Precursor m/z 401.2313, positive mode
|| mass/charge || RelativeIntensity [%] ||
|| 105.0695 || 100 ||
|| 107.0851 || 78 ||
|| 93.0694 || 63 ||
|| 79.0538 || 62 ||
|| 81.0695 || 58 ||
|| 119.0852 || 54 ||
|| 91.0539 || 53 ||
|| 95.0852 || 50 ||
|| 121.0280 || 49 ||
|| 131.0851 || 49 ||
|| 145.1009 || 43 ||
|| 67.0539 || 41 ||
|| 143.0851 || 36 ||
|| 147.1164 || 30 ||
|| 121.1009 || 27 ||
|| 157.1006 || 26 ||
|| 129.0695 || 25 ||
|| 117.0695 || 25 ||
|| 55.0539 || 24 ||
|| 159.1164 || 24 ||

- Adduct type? [M+H]+
- What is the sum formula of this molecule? C24H32O5
- Assigned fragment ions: 107.0851 C8H11+, 105.0695 C8H9+, 93.0694 C7H9+
- Origin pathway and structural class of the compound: Terpenoids / Steroids
- Which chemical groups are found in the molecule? alcohol, epoxide, steroid-type tetracycle
- What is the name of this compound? Desacetylcinobufagin
- SMILES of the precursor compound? CC12CCC(O)CC1CCC1C2CCC2(C)C(c3ccc(=O)oc3)C(O)C3OC132
- Which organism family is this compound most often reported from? Bufonidae
- MS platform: Orbitrap ID-X
- CE: NCE 60%
